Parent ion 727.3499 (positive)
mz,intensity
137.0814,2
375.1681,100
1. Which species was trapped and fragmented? [2M+Na]+
2. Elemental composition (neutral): C21H24N2O3
3. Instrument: Bruker timsTOF Pro 2
4. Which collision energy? 60 eV
5. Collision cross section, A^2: 260.7
